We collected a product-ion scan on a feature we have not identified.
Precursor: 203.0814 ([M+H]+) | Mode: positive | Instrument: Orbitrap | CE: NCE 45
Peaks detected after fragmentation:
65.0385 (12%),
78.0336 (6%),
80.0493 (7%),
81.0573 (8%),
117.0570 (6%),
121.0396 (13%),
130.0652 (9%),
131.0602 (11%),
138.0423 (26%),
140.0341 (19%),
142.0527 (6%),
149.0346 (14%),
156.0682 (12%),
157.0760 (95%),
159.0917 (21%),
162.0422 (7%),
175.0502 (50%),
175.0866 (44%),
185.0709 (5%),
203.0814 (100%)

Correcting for [M+H]+, the parent compound comes out at 203.0814 - 1.0073 = 202.0741 Da.
3 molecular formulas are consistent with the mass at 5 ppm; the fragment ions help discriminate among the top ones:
C11H10N2O2 -0.5 ppm, 95%
C8H14ClF3 +2.5 ppm, 0%
C6H11ClN6 +3.7 ppm, 9%
Second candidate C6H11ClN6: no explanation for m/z 157.0760. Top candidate C11H10N2O2: C10H9N2+.
Scoring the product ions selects C11H10N2O2 (mass error -0.5 ppm, RDBE 8).
Fragments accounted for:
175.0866 C10H11N2O+, loss of carbon monoxide (CO)
175.0502 C9H7N2O2+, loss of ethylene (C2H4)
162.0422 C8H6N2O2+, loss of C3H5
159.0917 C10H11N2+, loss of carbon dioxide (CO2)
157.0760 C10H9N2+, loss of formic acid (or H2O + CO) (CH2O2)
156.0682 C10H8N2+, loss of CH3O2
131.0602 C8H7N2+, loss of C3H4O2
Substructures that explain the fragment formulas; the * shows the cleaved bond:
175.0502 *C(*)c1cn2cc(C(=O)O)ccc2n1
162.0422 *c1cn2cc(C(=O)O)ccc2n1
159.0917 *c1ccc2nc(C3CC3)cn2c1
157.0760 *c1ccc2nc(C3CC3)cn2c1
Answer: 2-cyclopropylimidazo[1,2-a]pyridine-6-carboxylic acid; C11H10N2O2; c1cc(C(=O)O)cn2cc(C3CC3)nc12
